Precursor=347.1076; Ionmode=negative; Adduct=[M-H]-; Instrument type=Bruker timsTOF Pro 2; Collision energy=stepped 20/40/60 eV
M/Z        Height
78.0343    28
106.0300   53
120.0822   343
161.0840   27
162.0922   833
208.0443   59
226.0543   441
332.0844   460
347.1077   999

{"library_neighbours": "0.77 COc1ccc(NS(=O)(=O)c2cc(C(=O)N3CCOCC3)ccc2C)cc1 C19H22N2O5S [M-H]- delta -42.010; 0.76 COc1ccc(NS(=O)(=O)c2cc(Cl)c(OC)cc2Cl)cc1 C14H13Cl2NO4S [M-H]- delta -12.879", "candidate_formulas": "C17H20N2O4S (+1.4 ppm), C10H23ClFN4O4P (+5.5 ppm), C10H20F3N4O4P (-7.3 ppm), C10H25N2O7PS (+8.2 ppm), C13H22ClN4O3P (+8.8 ppm); 92 CHNOPSFCl formulas within 10 ppm", "formula": "C17H20N2O4S", "fragments": "332.0844 C16H16N2O4S-, 226.0543 C10H12NO3S-, 208.0443 C10H10NO2S-, 162.0922 C10H12NO-, 120.0822 C8H10N-, 106.0300 C6H4NO-", "smiles": "COc1ccc(NS(=O)(=O)c2c(C)cc(NC(C)=O)cc2C)cc1"}
